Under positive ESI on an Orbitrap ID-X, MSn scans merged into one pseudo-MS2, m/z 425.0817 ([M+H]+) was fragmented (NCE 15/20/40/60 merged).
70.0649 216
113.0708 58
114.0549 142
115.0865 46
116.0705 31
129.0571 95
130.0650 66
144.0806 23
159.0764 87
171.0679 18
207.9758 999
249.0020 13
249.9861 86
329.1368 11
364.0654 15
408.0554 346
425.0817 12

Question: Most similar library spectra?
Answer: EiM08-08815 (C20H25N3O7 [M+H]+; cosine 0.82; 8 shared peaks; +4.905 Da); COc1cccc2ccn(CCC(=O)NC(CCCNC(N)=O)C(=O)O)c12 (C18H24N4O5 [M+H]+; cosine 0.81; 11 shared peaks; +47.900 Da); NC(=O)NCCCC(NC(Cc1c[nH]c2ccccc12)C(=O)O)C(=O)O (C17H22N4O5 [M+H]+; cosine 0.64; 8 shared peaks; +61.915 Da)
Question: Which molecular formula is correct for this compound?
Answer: C17H21BrN4O4
Question: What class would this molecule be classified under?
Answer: Organic acids and derivatives > Carboxylic acids and derivatives > Amino acids, peptides, and analogues
Question: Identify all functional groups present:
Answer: carboxylic acid, amide, urea, benzene ring, indole, aryl bromide
Question: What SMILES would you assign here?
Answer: c1ccc2c(ccn2CCC(=O)NC(CCCNC(N)=O)C(=O)O)c1Br
Question: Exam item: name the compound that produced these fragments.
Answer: EiM08-12025
